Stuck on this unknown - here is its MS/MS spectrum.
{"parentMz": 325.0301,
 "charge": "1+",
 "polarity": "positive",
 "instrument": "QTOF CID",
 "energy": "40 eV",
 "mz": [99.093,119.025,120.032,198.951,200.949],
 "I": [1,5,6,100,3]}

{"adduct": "[M+H]+", "formula": "C12H13BrN4O2", "smiles": "C(#N)CC(C)N(C)C(=O)C(=O)Nc1cncc(Br)c1"}
